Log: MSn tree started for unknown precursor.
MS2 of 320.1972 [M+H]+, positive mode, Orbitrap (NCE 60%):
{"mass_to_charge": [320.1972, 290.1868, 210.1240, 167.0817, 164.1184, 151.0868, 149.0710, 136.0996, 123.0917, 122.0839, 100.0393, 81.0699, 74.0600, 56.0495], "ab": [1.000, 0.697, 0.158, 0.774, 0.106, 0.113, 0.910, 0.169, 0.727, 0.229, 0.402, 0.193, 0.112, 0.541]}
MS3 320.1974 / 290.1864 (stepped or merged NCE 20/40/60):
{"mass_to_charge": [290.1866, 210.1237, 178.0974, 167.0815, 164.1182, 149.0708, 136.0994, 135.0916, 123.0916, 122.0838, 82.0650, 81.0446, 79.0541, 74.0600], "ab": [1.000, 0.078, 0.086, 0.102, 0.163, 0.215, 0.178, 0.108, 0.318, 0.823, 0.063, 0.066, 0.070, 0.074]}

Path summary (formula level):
C17H26N3O3+, minus CH2O gives C16H24N3O2+
Q: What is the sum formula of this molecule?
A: C17H25N3O3
Q: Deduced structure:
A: O=C(c1cnc2n1CCCC2)N1CCOC2(CCOCC2)CC1
